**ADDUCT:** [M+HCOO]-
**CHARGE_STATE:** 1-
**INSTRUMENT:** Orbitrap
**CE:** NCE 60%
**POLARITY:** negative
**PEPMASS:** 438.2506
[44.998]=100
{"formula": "C23H31N5O", "precursor_ion": "C24H32N5O3-", "smiles": "Cc1ccc2c(c1)C(NC(=O)NC1CCN(c3cc(C)nc(C)n3)CC1)CCC2"}
